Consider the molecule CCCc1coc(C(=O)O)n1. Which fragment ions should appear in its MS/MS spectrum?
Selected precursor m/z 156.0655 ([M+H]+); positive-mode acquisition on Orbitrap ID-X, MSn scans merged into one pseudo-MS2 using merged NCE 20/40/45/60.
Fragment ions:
53.0383 <22>, 55.0540 <290>, 67.0413 <22>, 82.0646 <24>, 83.0362 <38>, 156.0654 <999>
